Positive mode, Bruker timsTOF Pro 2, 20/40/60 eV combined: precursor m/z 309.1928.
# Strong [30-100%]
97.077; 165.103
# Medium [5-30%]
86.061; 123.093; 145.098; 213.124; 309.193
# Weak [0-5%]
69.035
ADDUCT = [M+H]+
FORMULA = C15H24N4O3
SMILES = CNC(=O)C1CN(C(=O)CC(C)n2nc(C)cc2C)CCO1
